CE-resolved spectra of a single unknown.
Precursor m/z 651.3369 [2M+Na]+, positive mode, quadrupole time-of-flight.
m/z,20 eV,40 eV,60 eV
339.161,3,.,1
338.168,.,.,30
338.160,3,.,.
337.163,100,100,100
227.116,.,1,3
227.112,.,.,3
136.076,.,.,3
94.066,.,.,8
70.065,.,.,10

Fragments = 337.163 C17H22N4NaO2+; 70.065 C4H8N+
Formula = C17H22N4O2
Smiles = CC(CC(=O)N1CCCC1c1noc(C2CC2)n1)n1cccc1
Name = 1-[2-(5-cyclopropyl-1,2,4-oxadiazol-3-yl)pyrrolidin-1-yl]-3-(1H-pyrrol-1-yl)butan-1-one
